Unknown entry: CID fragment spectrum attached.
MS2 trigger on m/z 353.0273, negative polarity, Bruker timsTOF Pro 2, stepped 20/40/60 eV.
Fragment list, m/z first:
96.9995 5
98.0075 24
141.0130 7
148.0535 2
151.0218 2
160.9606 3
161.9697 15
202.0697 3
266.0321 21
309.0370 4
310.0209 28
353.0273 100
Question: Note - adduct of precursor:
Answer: [M-H]-
Question: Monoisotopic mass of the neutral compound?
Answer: 354.0344
Question: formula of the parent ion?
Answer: C14H13N2O5S2-
Question: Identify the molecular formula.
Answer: C14H14N2O5S2
Question: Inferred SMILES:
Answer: Cc1cc(C(=O)O)cc(S(=O)(=O)Nc2ccsc2C(N)=O)c1C
